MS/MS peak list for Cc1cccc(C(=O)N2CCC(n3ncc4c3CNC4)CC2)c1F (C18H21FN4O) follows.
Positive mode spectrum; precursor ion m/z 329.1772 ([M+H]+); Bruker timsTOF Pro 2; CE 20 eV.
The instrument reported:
# Tall [>30%]
137.040 [C8H6FO+], 329.178 [C18H22FN4O+]
# Medium [5-30%]
176.119 [C10H14N3+], 218.099 [C13H13FNO+], 220.113 [C13H15FNO+], 300.149 [C17H19FN3O+]
# Short [<5%]
122.072
Collision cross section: 170.9
